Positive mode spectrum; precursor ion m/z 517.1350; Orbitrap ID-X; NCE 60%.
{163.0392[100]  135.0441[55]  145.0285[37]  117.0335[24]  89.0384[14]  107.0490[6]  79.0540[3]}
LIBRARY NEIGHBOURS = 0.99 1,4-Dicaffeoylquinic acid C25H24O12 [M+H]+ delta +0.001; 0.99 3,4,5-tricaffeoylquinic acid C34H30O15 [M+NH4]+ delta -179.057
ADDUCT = [M+H]+
FORMULA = C25H24O12
GROUPS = carboxylic acid, ester, phenol, alcohol, benzene ring
SMILES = O=C(C=Cc1ccc(O)c(O)c1)OC1CC(O)(C(=O)O)CC(O)C1OC(=O)C=Cc1ccc(O)c(O)c1
REPORTED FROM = Ipomoea batatas, Cynara cardunculus, Coffea canephora and others
